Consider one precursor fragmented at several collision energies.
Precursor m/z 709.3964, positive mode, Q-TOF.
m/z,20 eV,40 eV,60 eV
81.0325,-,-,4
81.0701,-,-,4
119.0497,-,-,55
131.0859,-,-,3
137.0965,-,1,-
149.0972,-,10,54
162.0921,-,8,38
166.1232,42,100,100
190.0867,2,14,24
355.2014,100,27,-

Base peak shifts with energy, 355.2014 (C21H27N2O3+) first, then 166.1232 (C10H16NO+) at the top of the ramp.
{"adduct": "[2M+H]+", "formula": "C21H26N2O3", "smiles": "Cc1cccc(C(=O)NC(C)C(=O)N2CCC(C)CC2c2ccco2)c1"}
